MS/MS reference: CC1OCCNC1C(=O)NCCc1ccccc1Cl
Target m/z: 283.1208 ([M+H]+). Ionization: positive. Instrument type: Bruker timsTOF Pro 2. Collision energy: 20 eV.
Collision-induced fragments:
m/z 82.0664|0.02 = C5H8N+,100.0766|1.00 = C5H10NO+,139.0318|0.05 = C8H8Cl+,156.0582|0.21 = C8H11ClN+,212.0852|0.02 = C11H15ClNO+,283.1214|0.43 = C14H20ClN2O2+.
CCS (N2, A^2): 160.1
